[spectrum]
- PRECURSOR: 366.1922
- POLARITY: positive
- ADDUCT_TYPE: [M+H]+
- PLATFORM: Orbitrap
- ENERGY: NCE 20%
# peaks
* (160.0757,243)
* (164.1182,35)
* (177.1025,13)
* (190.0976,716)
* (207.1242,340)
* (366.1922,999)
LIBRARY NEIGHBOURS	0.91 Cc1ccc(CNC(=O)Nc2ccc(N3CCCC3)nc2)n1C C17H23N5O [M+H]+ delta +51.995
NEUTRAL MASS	365.1852
FORMULA	C20H23N5O2
FRAGMENTS	207.1242 C10H15N4O+; 190.0976 C10H12N3O+; 164.1182 C9H14N3+; 160.0757 C10H10NO+
SMILES	O=C(Nc1ccc(N2CCCC2)nc1)NC1CC(=O)N(c2ccccc2)C1
